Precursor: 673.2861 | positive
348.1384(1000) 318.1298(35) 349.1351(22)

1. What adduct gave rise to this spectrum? [2M+Na]+
2. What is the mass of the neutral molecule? 325.1489
3. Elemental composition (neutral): C17H21F2NO3
4. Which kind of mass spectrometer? Bruker timsTOF Pro 2
5. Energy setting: 60 eV
6. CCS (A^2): 258.6
